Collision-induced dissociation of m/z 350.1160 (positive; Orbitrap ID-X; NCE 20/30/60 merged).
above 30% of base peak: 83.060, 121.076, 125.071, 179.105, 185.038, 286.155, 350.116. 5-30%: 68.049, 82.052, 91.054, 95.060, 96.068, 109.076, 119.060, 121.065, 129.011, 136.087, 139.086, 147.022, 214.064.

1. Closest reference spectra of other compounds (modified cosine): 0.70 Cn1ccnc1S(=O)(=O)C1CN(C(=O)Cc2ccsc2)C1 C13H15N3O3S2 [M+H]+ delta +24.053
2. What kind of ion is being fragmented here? [M+H]+
3. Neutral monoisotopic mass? 349.1096
4. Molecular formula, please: C16H19N3O4S
5. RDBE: 9
6. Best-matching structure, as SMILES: Cc1ccccc1OCC(=O)N1CC(S(=O)(=O)c2nccn2C)C1
